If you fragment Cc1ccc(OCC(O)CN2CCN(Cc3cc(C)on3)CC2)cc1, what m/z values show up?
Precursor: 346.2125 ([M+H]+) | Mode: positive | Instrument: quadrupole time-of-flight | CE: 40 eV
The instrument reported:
98.084|999 = C5H10N2+
263.176|325 = C15H23N2O2+
97.077|297 = C5H9N2+
113.108|286 = C6H13N2+
70.066|190 = C4H8N+
155.118|182 = C8H15N2O+
114.115|146 = C6H14N2+
111.092|135 = C6H11N2+
248.152|119 = C14H20N2O2+
101.108|98 = C5H13N2+
124.100|96 = C7H12N2+
346.214|90 = C19H28N3O3+
147.081|81 = C10H11O+
194.130|80 = C10H16N3O+
145.065|79 = C10H9O+
121.065|77 = C8H9O+
163.076|57 = C10H11O2+
83.061|56 = C4H7N2+
133.065|54 = C9H9O+
100.076|46 = C5H10NO+
Collision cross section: 186.8
